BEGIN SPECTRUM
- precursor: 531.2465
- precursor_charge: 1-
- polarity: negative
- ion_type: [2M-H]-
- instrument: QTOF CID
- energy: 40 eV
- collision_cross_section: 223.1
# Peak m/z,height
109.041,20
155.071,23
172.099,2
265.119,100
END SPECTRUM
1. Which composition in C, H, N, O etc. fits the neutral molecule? C13H18N2O4
2. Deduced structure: O=C(NCC(C(=O)O)C1CCOCC1)c1ccc[nH]1
